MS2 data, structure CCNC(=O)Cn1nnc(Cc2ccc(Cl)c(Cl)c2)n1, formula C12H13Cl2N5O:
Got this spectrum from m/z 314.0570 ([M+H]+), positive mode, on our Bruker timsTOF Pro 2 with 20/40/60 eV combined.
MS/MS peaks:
72.045	6	C3H6NO+
86.060	100	C4H8NO+
89.039	6	C7H5+
101.071	5
123.000	12	C7H4Cl+
124.007	6	C7H5Cl+
126.091	5
129.078	14
158.977	90	C7H5Cl2+
183.972	6
185.987	5
212.998	5
243.046	4
271.040	42
314.057	56	C12H14Cl2N5O+
CCS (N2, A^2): 173.4
